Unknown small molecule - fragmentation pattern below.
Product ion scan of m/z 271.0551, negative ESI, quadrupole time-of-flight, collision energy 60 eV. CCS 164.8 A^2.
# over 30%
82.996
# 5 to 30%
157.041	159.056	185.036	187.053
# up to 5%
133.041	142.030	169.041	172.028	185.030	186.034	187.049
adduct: [M-H]-
neutral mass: 272.0619
precursor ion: C14H11N2O2S-
fragments: 159.056 C9H7N2O-; 157.041 C9H5N2O-; 82.996 C4H3S-
formula: C14H12N2O2S
rdbe: 10
groups: amide, lactam, benzene ring, thiophene
smiles: O=C1CCc2cc(NC(=O)c3cccs3)ccc2N1
